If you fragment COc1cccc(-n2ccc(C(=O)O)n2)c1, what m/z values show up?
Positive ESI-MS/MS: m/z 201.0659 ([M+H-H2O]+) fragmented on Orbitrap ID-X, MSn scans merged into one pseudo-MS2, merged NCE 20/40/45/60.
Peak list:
|| Ion m/z || Relative intensity ||
|| 201.0654 || 0.23 ||
|| 158.0472 || 0.57 ||
|| 142.0523 || 0.75 ||
|| 130.0524 || 1.00 ||
|| 129.0446 || 0.63 ||
|| 115.0415 || 0.25 ||
|| 114.0337 || 0.13 ||
|| 103.0415 || 0.39 ||
|| 102.0338 || 0.10 ||
|| 95.0487 || 0.11 ||
|| 88.0306 || 0.11 ||
|| 79.0415 || 0.10 ||
|| 76.0307 || 0.14 ||
|| 76.0181 || 0.09 ||
|| 75.0228 || 0.14 ||
|| 50.0151 || 0.13 ||
